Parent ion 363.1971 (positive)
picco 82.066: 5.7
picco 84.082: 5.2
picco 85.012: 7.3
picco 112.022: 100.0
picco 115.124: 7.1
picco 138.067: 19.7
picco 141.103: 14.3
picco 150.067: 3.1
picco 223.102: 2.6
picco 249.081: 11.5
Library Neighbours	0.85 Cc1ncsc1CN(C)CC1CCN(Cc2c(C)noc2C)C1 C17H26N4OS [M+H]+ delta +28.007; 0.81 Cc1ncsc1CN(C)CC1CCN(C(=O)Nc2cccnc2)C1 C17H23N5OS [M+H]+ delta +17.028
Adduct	[M+H]+
Candidate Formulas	C9H28ClFN10S (+1.8 ppm), C17H26N6OS (+2.6 ppm), C16H30N2O5S (+6.3 ppm); 47 CHNOPSFCl formulas within 10 ppm
Formula	C17H26N6OS
Precursor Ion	C17H27N6OS+
Smiles	N1(C(=O)Nc2cn(C)nc2C)CCC(CN(C)Cc2scnc2C)C1
Instrument	Bruker timsTOF Pro 2
Collision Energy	40 eV
Ccs	183.7
